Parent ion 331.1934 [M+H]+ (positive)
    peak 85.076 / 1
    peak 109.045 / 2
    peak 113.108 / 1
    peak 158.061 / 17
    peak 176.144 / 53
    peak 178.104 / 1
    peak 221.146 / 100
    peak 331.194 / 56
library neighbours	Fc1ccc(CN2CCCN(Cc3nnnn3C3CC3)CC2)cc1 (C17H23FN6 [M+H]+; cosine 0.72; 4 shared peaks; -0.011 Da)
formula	C18H23FN4O
smiles	c1cc(CN2CCCN(Cc3nc(C4CC4)no3)CC2)ccc1F
name	1-[(3-cyclopropyl-1,2,4-oxadiazol-5-yl)methyl]-4-[(4-fluorophenyl)methyl]-1,4-diazepane
instrument	Bruker timsTOF Pro 2
collision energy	20 eV
ccs	176.3
